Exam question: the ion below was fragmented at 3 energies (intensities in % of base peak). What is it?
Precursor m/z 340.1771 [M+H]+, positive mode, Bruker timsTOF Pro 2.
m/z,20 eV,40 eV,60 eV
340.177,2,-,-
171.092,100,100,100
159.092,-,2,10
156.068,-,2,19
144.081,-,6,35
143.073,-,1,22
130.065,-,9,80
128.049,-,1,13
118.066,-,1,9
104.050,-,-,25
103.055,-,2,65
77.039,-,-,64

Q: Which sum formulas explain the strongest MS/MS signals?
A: 171.092 C11H11N2+; 159.092 C10H11N2+; 156.068 C10H8N2+; 128.049 C9H6N+; 77.039 C6H5+
Q: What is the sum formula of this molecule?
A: C18H21N5O2
Q: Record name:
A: 3-(3-methyl-1,2,4-oxadiazol-5-yl)-4-[(3-methyl-1-phenyl-1H-pyrazol-4-yl)methyl]morpholine
Q: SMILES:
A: Cc1noc(C2COCCN2Cc2cn(-c3ccccc3)nc2C)n1
